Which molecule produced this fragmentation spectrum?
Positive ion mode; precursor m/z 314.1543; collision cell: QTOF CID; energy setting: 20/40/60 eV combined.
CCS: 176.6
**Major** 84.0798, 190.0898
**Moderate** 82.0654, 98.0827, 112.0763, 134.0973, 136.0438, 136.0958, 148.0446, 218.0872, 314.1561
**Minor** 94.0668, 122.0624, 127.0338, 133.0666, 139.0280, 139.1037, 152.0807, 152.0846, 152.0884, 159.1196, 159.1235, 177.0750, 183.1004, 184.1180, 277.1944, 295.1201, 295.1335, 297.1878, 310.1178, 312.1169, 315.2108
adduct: [M+H-CH3OH]+
precursor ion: C14H24N3O3S+
fragments: 190.0898 C8H16NO2S+; 136.0438 C4H10NO2S+; 84.0798 C5H10N+
formula: C15H27N3O4S
groups: methoxy; sulfonamide; piperidine
name: 4-[3-(2-methoxybutan-2-yl)-1,2,4-oxadiazol-5-yl]-1-(propane-1-sulfonyl)piperidine
smiles: CCCS(=O)(=O)N1CCC(c2nc(C(C)(CC)OC)no2)CC1
